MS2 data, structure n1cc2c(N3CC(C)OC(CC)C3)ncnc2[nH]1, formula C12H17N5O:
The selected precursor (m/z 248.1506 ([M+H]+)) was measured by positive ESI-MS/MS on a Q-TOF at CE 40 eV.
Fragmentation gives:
109.0517 -> 21
119.0366 -> 12 [C5H3N4+]
121.0522 -> 36 [C5H5N4+]
122.0725 -> 6
132.0565 -> 10
133.0637 -> 8
136.0626 -> 20 [C5H6N5+]
148.0638 -> 70 [C6H6N5+]
149.0834 -> 59
159.0672 -> 5 [C8H7N4+]
160.0629 -> 5 [C7H6N5+]
163.0961 -> 14
176.0944 -> 49 [C8H10N5+]
190.1101 -> 15 [C9H12N5+]
248.1517 -> 100 [C12H18N5O+]
